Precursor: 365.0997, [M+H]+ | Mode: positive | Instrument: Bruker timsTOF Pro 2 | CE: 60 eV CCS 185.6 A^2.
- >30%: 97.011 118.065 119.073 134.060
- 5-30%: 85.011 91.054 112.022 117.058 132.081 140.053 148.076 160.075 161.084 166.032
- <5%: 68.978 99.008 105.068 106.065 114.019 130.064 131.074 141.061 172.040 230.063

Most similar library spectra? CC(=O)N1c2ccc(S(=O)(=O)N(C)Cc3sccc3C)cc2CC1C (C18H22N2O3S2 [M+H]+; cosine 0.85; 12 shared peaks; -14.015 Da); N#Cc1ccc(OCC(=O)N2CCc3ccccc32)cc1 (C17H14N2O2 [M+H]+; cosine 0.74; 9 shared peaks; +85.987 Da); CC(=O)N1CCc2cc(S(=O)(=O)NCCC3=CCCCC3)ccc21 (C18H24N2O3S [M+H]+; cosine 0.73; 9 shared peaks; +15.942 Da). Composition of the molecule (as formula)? C17H20N2O3S2. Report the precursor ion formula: C17H21N2O3S2+. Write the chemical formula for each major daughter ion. 134.060 C8H8NO+; 119.073 C8H9N+; 118.065 C8H8N+; 97.011 C5H5S+; 85.011 C4H5S+. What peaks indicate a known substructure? 91.054 = benzyl/tropylium. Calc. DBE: 9. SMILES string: CCN(Cc1cccs1)S(=O)(=O)c1ccc2c(c1)CCN2C(C)=O.
